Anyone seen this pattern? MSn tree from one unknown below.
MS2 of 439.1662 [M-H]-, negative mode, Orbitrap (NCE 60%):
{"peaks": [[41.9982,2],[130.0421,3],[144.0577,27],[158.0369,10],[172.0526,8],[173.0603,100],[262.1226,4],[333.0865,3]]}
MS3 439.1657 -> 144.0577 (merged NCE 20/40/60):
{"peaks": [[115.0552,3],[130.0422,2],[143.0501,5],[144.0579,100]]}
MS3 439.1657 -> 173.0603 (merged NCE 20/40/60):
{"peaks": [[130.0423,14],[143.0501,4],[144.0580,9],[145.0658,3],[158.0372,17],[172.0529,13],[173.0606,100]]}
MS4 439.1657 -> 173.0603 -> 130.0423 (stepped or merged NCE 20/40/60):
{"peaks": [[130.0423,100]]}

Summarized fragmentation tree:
C27H23N2O4- -(C17H15N2O3)-> C10H8O-
C27H23N2O4- -(C16H14N2O2)-> C11H9O2- -(C2H3O)-> C9H6O-
{"formula": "C27H24N2O4", "smiles": "Cc1cc(O)cc(C)c1C=C1C(=O)N(Cc2ccccc2)C(=O)N(Cc2ccccc2)C1=O"}
